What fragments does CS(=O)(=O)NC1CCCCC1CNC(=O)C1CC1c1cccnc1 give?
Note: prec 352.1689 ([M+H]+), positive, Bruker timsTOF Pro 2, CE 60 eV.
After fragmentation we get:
[91.0548,40]; [92.0502,4]; [95.0862,6]; [117.0580,42]; [118.0658,100]; [128.0501,7]; [146.0608,34]; [203.1185,2]
